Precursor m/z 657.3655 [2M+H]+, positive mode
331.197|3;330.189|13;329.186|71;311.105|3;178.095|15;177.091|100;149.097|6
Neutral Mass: 328.1787
Formula: C19H24N2O3
Fragments: 329.186 C19H25N2O3+; 177.091 C11H13O2+; 149.097 C10H13O+
Smiles: COc1cc(CNCc2noc3c2CCCC3)c2c(c1)CC(C)O2
Instrument: Bruker timsTOF Pro 2
Collision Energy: stepped 20/40/60 eV
Ccs: 253.5
